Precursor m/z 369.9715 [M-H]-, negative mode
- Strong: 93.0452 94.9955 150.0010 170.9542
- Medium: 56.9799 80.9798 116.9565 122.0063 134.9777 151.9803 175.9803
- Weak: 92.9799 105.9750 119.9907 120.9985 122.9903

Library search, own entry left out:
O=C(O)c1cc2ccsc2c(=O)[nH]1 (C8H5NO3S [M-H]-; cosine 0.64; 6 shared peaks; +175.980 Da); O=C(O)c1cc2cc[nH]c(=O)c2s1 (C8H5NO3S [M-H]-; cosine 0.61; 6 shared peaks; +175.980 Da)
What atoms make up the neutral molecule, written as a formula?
C13H10ClN3O4S2
Identify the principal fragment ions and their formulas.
150.0010 C7H4NOS-; 116.9565 C4H2ClS-; 93.0452 C5H5N2-; 80.9798 C4HS-
Can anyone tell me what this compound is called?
Lornoxicam
Structure, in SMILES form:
CN1C(C(=O)Nc2ccccn2)=C(O)c2sc(Cl)cc2S1(=O)=O
Instrument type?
Orbitrap ID-X
Which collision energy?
NCE 60%
